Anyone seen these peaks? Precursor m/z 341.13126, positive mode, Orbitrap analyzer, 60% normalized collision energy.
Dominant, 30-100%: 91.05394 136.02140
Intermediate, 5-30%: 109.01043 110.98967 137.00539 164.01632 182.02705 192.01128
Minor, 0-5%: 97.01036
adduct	[M+H]+
precursor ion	C19H21N2O2S+
formula	C19H20N2O2S
rdbe	11
smiles	CC(CCc1ccccc1)NC(=O)Cc1cc(-c2cccs2)on1
